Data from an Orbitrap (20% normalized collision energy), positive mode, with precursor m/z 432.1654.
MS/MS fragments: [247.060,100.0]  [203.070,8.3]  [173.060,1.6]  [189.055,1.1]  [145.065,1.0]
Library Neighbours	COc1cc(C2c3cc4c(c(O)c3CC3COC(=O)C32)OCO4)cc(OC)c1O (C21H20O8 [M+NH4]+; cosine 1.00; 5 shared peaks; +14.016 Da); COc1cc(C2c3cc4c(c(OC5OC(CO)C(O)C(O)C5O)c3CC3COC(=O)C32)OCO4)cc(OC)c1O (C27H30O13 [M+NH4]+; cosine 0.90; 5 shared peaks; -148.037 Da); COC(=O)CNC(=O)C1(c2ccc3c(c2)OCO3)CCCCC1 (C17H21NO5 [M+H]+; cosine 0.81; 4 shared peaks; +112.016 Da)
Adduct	[M+NH4]+
Formula	C22H22O8
Class	Lignan lactones
Np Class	Shikimates and Phenylpropanoids > Lignans
Smiles	COc1cc(C2c3cc4c(c(O)c3CC3COC(=O)C32)OCO4)cc(OC)c1OC
Name	beta-Peltatin
Reported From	Podophyllum peltatum, Sinopodophyllum hexandrum and 30 more
